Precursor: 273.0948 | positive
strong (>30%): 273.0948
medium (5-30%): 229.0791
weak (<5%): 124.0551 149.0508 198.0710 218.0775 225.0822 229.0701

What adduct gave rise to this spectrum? [M+H]+. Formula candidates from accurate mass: C14H10F2N4 (+0.6 ppm), C7H18FN4O2PS (+1.1 ppm), C10H15F3O5 (+1.3 ppm), C11H19F3S2 (-1.9 ppm), C6H14F2N6O2S (+3.0 ppm); 16 CHNOPSFCl formulas within 5 ppm. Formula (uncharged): C14H10F2N4. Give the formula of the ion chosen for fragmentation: C14H11F2N4+. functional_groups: benzene ring, aryl fluoride. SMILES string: Nc1c(-c2ccc(F)cc2)nnn1-c1ccccc1F. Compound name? 1-(2-fluorophenyl)-4-(4-fluorophenyl)-1H-1,2,3-triazol-5-amine. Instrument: Orbitrap ID-X. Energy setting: NCE 20%.
